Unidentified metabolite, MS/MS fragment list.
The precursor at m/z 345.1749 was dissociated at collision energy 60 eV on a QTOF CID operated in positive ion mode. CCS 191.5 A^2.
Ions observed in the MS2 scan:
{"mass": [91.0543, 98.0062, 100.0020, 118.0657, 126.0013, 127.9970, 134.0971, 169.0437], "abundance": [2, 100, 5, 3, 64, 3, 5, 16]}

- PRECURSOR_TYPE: [M+H]+
- What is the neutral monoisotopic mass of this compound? 344.1671
- Ion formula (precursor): C18H25N4OS+
- Fragment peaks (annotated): 169.0437 C7H9N2OS+; 126.0013 C5H4NOS+; 98.0062 C4H4NS+
- What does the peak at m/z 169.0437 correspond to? C7H9N2OS+
- Identify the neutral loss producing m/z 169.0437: C11H16N2
- Which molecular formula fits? C18H24N4OS
- Rings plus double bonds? 9
- What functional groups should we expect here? amide, tertiary amine, aniline nitrogen, benzene ring, piperazine, thiazole
- What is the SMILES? Cc1cccc(N2CCN(CCNC(=O)c3cnc(C)s3)CC2)c1
